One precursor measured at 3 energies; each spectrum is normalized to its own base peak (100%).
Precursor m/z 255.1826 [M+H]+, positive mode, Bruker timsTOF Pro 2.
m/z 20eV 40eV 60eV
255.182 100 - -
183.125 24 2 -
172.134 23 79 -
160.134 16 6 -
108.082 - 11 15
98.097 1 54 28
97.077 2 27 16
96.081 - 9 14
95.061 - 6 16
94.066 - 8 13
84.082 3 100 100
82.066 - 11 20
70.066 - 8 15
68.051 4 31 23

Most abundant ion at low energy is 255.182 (C12H23N4O2+); at high energy it is 84.082 (C5H10N+).
Which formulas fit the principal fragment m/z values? 183.125 C8H15N4O+, 172.134 C9H18NO2+, 160.134 C8H18NO2+, 108.082 C7H10N+, 98.097 C6H12N+, 96.081 C6H10N+, 94.066 C6H8N+, 84.082 C5H10N+. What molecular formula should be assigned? C12H22N4O2. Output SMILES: COCC1CN(Cc2cn(C)nn2)CC(C)(C)O1.
